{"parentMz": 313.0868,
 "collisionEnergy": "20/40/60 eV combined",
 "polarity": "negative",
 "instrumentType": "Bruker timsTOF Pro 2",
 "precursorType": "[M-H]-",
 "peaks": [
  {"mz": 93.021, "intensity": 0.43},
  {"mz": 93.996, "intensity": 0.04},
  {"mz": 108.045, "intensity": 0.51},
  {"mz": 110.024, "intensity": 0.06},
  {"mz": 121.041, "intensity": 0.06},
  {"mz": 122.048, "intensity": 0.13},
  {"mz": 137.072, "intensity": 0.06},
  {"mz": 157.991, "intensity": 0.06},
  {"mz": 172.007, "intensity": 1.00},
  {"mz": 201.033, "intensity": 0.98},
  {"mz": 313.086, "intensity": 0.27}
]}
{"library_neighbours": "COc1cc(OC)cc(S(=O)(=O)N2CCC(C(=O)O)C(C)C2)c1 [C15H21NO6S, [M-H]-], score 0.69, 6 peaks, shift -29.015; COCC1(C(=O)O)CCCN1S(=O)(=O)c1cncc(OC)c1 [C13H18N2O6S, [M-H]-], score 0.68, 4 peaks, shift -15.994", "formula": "C13H18N2O5S", "rdbe": "6", "smiles": "COc1cncc(S(=O)(=O)N(C)C2(C(=O)O)CCCC2)c1"}
